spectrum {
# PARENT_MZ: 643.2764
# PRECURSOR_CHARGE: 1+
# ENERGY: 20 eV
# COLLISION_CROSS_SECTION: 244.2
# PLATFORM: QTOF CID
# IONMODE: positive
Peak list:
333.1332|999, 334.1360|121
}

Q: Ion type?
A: [2M+Na]+
Q: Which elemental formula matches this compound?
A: C17H18N4O2
Q: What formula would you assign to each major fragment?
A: 333.1332 C17H18N4NaO2+
